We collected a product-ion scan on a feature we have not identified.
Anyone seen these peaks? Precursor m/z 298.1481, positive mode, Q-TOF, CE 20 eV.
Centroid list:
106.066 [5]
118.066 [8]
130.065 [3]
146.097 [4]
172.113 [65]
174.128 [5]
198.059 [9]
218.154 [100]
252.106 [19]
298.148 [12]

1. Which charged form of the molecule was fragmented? [M+H]+
2. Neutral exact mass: 297.1399
3. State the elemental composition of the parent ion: C15H24NO3S+
4. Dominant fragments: 252.106 C13H18NO2S+; 218.154 C14H20NO+; 198.059 C9H12NO2S+; 172.113 C12H14N+; 118.066 C8H8N+
5. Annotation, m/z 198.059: C9H12NO2S+
6. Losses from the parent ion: C2H6O (ethanol) to 252.106
7. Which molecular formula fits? C15H23NO3S
8. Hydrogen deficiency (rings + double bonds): 5
9. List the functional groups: aniline nitrogen, benzene ring
10. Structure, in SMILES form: CCOC1CC(CNc2ccccc2CS(C)(=O)=O)C1
